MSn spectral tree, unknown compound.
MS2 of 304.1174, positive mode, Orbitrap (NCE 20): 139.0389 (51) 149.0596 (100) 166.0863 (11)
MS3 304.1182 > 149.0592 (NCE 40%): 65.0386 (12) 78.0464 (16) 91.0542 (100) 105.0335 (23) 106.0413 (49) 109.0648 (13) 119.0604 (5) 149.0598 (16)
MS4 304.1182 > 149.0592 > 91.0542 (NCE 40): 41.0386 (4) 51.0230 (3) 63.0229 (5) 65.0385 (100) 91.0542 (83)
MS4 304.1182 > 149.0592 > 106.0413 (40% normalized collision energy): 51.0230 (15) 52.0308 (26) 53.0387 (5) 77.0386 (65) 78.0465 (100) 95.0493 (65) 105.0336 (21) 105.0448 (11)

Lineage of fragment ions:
C16H18NO5+ -(C7H9NO3)-> C9H9O2+ -(C2H2O2)-> C7H7+
C16H18NO5+ -(C7H9NO3)-> C9H9O2+ -(C2H3O)-> C7H6O+
What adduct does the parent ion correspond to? [M+H]+
Empirical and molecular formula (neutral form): C16H17NO5
Canonical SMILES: COc1ccc(C)cc1C(=O)NCc1cc(C(=O)O)c(C)o1
